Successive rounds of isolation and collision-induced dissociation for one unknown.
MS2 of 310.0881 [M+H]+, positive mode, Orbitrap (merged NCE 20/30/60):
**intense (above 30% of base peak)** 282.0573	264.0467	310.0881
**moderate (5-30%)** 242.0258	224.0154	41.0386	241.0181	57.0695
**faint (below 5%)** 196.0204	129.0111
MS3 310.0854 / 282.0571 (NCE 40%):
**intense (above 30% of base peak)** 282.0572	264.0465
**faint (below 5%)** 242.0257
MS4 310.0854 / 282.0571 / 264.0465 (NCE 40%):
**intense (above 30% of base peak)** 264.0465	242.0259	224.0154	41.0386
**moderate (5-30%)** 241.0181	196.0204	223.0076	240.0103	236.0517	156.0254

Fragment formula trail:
C15H14F2NO4+, minus C2H4 gives C13H10F2NO4+, minus H2O gives C13H8F2NO3+
{"formula": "C15H13F2NO4", "smiles": "CCOC(=O)c1cn2c3c(c(F)c(F)cc3c1=O)OCC2C"}
